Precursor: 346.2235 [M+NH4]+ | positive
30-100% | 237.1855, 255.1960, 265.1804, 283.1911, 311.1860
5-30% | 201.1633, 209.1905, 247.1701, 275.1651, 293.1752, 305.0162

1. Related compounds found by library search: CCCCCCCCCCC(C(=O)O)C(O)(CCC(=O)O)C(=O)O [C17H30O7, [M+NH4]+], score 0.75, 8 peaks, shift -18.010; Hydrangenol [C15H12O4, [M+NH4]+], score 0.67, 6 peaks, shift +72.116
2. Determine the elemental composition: C17H28O6
3. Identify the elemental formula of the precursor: C17H32NO6+
4. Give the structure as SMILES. CCCCCCCCCCC(C(=O)O)C1(C(=O)O)CCC(=O)O1
5. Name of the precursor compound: Spiculisporic acid
6. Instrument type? Orbitrap ID-X
7. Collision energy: NCE 20%
